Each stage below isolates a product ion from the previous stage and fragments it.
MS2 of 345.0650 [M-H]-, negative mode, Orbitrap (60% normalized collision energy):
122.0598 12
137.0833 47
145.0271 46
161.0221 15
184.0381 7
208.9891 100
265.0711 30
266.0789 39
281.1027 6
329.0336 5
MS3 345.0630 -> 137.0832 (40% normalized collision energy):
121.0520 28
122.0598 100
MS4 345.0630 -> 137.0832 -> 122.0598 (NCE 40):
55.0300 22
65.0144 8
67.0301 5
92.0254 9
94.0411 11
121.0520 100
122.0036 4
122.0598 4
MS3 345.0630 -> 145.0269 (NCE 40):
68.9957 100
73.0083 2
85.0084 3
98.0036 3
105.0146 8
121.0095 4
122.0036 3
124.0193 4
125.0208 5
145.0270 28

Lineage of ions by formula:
C13H12F3N4O2S- -(C7H3F3O2S)-> C6H9N4- -(CH3)-> C5H6N4-
C13H12F3N4O2S- -(C6H8N4O2S)-> C7H4F3-
{"formula": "C13H13F3N4O2S", "smiles": "CN(C)c1ncc(NS(=O)(=O)c2cccc(C(F)(F)F)c2)cn1"}
